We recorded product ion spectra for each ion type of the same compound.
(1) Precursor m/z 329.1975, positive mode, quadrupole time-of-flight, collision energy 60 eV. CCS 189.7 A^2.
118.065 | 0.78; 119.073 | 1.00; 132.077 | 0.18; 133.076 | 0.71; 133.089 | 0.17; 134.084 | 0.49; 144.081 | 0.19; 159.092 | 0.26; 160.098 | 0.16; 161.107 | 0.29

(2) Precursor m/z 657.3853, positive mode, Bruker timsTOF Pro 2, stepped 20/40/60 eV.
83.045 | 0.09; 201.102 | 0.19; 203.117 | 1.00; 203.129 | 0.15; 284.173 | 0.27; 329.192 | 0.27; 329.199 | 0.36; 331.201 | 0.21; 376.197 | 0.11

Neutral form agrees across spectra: 328.1902 from 329.1975 as [M+H]+; 328.1890 from 657.3853 as [2M+H]+.
{"formula": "C18H24N4O2", "fragments": "from the [2M+H]+ precursor, 203.129 C11H15N4+; 203.117 C12H15N2O+; 201.102 C12H13N2O+", "smiles": "CCCCc1noc(C(C)Nc2ccc3c(c2)CCN3C(C)=O)n1"}
